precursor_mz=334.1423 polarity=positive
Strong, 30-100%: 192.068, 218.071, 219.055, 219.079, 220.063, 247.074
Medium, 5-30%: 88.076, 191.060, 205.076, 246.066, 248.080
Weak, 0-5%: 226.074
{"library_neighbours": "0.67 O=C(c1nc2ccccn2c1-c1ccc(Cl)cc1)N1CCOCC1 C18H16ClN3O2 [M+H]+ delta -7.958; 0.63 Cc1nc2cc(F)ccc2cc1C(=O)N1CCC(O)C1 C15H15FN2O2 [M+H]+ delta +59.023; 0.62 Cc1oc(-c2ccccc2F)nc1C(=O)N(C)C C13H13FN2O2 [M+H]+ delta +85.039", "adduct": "[M]+", "formula": "C19H18N4O2", "smiles": "N#Cc1ccc2[nH]c(O)c(-c3ccc(CN4CCOCC4)cn3)c2c1", "instrument": "Orbitrap ID-X", "collision_energy": "NCE 60%"}
